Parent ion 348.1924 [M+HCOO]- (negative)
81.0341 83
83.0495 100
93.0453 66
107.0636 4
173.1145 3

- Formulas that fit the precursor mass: C17H25N3O2 (-1.6 ppm), C14H26FN3O3 (-5.4 ppm), C15H24F3N3 (+6.5 ppm); 10 CHNOPSFCl formulas within 10 ppm
- Candidate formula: C17H25N3O2
- Precursor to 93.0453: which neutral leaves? C13H21NO4
- Functional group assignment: amide, alcohol, pyridine, piperidine
- SMILES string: O=C(NCC1CCN(c2ccncc2)CC1)C1(O)CCCC1
- MS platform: Bruker timsTOF Pro 2
- Energy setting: 60 eV
- Collision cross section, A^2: 190.8
